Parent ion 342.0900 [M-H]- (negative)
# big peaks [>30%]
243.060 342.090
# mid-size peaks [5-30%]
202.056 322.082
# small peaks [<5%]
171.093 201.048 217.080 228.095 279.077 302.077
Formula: C15H16F3N3OS
Groups: amide; thioether; benzene ring; imidazole; trifluoromethyl
Smiles: Cc1[nH]c(SCC(=O)NCC(F)(F)F)nc1Cc1ccccc1
Instrument: Bruker timsTOF Pro 2
Collision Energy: 20 eV
Ccs: 175.6
